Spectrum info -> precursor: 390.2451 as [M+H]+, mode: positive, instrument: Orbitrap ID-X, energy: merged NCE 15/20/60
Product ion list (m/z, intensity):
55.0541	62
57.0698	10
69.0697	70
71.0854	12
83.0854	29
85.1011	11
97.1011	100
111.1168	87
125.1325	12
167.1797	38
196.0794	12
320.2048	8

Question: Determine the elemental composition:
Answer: C23H35NO2S
Question: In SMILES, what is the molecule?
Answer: CCC(CC)CC1(C(=O)Nc2ccccc2SC(=O)C(C)C)CCCCC1
Question: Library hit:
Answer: Dalcetrapib
